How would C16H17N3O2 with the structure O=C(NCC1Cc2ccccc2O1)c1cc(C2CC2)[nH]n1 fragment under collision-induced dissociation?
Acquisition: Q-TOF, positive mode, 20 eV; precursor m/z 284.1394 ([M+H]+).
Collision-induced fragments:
BIG PEAKS, 30-100% at m/z 133.066 [C9H9O+], 135.056 [C7H7N2O+], 284.140 [C16H18N3O2+].
MID-SIZE PEAKS, 5-30% at m/z 148.088 [C8H10N3+], 152.082 [C7H10N3O+], 164.082 [C8H10N3O+].
SMALL PEAKS, 0-5% at m/z 105.071 [C8H9+], 178.098 [C9H12N3O+].
